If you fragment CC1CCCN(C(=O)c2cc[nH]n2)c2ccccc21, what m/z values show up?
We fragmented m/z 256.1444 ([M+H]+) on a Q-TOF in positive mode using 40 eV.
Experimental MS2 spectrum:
major, >30%: 95.0241. moderate, 5-30%: 120.0812 162.1281. minor, <5%: 94.0650 106.0653.
Collision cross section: 154.4
